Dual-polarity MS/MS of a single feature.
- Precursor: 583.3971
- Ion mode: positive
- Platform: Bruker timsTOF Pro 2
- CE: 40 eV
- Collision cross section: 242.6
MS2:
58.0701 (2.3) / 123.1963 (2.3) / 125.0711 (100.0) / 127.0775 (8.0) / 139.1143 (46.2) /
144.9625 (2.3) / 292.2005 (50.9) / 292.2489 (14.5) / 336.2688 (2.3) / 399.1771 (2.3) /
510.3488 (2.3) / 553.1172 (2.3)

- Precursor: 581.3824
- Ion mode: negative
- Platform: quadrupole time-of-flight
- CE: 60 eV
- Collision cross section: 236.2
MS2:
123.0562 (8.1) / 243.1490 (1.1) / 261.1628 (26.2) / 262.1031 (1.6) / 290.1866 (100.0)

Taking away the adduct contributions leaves 291.1949 from 583.3971 as [2M+H]+, 291.1948 from 581.3824 as [2M-H]-.
{"formula": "C16H25N3O2", "fragments": "from the [2M+H]+ precursor, 292.2005 C16H26N3O2+; 125.0711 C6H9N2O+", "smiles": "NCC(C(=O)NCc1cncc(O)c1)C1CCCCCC1"}
